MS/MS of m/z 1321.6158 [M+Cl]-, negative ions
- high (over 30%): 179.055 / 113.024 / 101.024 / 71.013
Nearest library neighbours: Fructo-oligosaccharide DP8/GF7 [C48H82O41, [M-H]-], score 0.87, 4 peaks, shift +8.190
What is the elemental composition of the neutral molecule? C60H102O29
Molecule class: Lipids and lipid-like molecules > Steroids and steroid derivatives > Steroidal glycosides
Anyone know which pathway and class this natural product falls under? Terpenoids / Triterpenoids
Assigned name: Mogroside V
Structural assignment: CC(CCC(OC1OC(COC2OC(CO)C(O)C(O)C2O)C(O)C(O)C1OC1OC(CO)C(O)C(O)C1O)C(C)(C)O)C1CCC2(C)C3CC=C4C(CCC(OC5OC(COC6OC(CO)C(O)C(O)C6O)C(O)C(O)C5O)C4(C)C)C3(C)C(O)CC12C
Source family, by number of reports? Cucurbitaceae
Instrument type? Orbitrap ID-X
CE: stepped or merged NCE 20/30/60
